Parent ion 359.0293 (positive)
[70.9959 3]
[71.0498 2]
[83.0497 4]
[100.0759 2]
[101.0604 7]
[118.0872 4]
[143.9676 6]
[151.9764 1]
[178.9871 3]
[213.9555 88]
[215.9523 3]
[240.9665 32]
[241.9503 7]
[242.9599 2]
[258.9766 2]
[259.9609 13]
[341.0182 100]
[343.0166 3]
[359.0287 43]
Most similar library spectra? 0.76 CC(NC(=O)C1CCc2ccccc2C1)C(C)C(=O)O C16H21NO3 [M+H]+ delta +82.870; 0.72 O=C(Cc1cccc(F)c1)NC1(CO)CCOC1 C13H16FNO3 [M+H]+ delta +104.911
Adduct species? [M+H]+
What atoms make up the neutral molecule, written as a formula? C14H15ClN2O3S2
Key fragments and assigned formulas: 341.0182 C14H14ClN2O2S2+; 241.9503 C9H5ClNOS2+; 240.9665 C9H6ClN2S2+; 213.9555 C8H5ClNS2+; 101.0604 C5H9O2+
Assigned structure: O=C(Cc1csc(-c2ccc(Cl)s2)n1)NC1(CO)CCOC1
Which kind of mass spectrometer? Bruker timsTOF Pro 2
CE: 20/40/60 eV combined
Collision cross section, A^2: 182.5
